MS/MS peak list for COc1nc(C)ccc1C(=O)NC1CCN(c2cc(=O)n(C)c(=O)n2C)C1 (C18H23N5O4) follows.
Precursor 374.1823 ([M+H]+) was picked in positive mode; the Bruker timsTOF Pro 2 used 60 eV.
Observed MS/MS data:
Intense, above 30% of base peak | 150.0554 [C8H8NO2+]; 92.0500 [C6H6N+]
Moderate, 5-30% | 120.0449 [C7H6NO+]; 94.0656 [C6H8N+]; 122.0608 [C7H8NO+]; 82.0293 [C4H4NO+]; 182.0931 [C8H12N3O2+]
Faint, below 5% | 151.0874 [C8H11N2O+]; 65.0393; 149.0715 [C8H9N2O+]; 69.0455; 136.0401 [C7H6NO2+]; 163.0873 [C9H11N2O+]; 136.0767; 148.0635; 168.0775 [C7H10N3O2+]
CCS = 193.3
